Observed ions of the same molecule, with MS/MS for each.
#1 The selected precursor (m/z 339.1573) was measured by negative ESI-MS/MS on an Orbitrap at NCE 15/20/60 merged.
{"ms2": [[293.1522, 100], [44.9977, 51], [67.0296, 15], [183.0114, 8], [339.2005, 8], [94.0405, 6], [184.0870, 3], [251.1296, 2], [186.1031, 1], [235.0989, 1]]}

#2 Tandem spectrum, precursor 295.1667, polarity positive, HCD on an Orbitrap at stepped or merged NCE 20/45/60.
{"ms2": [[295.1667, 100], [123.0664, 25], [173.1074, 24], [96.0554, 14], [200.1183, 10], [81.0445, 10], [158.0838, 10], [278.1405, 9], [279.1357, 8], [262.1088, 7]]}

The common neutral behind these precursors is 294.1591 from 339.1573 as [M+HCOO]-, 294.1594 from 295.1667 as [M+H]+.
Formula: C16H18N6
Fragments: from the [M+H]+ precursor, 200.1183 C12H14N3+, 173.1074 C11H13N2+, 123.0664 C5H7N4+, 96.0554 C4H6N3+, 81.0445 C4H5N2+
Name: N-[(4-aminopyrimidin-2-yl)methyl]-6-(propan-2-yl)quinazolin-4-amine
Smiles: CC(C)c1ccc2ncnc(NCc3nccc(N)n3)c2c1
